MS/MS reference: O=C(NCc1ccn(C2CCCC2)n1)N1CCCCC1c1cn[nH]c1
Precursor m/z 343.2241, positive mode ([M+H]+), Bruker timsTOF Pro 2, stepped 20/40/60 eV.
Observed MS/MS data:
STRONG [>30%] at m/z 81.045,149.108,166.135.
MEDIUM [5-30%] at m/z 107.061,135.093,152.119,178.098,192.114,343.224.
WEAK [<5%] at m/z 80.050,84.081,133.077.
